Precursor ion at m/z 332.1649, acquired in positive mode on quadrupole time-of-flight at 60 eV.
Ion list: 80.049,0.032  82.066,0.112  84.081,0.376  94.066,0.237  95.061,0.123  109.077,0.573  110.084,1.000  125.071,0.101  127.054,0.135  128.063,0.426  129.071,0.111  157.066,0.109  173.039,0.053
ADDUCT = [M+H]+
FORMULA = C14H25N3O4S
FRAGMENTS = 110.084 C6H10N2+, 109.077 C6H9N2+, 84.081 C5H10N+
SMILES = COCC1CN(S(=O)(=O)c2c(C)nn(C)c2C)CC(C)(C)O1
